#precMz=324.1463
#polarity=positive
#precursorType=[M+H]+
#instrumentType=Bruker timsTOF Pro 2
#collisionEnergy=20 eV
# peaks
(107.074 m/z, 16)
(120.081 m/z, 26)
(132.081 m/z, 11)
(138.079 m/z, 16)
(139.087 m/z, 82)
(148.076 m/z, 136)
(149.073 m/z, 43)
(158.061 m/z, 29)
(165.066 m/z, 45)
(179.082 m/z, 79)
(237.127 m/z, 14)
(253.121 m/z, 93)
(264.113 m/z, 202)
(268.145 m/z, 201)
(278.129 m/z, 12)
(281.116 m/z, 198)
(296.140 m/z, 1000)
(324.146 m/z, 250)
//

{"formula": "C17H17N5O2", "smiles": "COc1ccc(C)nc1NC(=O)c1cn(-c2cccc(C)c2)nn1"}
